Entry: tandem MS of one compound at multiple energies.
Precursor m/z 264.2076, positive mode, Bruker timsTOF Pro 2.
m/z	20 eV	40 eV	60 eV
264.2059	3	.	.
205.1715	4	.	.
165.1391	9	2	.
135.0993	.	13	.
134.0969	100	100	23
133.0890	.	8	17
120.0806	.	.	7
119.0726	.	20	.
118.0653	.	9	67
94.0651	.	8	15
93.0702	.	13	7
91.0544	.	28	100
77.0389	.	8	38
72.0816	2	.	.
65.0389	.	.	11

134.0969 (C9H12N+) dominates at low energy and 91.0544 (C7H7+) at high energy.
Which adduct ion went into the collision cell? [M+H]+
Which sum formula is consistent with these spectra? C15H25N3O
Translate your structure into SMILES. c1ccc(N(C)C)cc1CN(C)C(=O)C(N)CCC
Molecule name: 2-amino-N-{[3-(dimethylamino)phenyl]methyl}-N-methylpentanamide
